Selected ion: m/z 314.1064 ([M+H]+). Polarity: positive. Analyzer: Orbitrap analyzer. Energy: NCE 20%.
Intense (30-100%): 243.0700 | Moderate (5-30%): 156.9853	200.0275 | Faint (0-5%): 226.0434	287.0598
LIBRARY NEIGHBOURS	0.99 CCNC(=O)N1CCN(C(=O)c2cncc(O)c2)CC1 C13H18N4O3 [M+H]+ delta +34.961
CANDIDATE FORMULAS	C13H17FN3O3P (-0.1 ppm), C14H17ClFN3O2 (-0.7 ppm), C9H18Cl2FN7 (+2.1 ppm), C16H16N3O2P (+3.5 ppm), C10H18F2N3O4P (-3.8 ppm); 21 CHNOPSFCl formulas within 5 ppm
FORMULA	C14H17ClFN3O2
GROUPS	amide; urea; benzene ring; piperazine; aryl fluoride; aryl chloride
SMILES	CCNC(=O)N1CCN(C(=O)c2cc(Cl)ccc2F)CC1
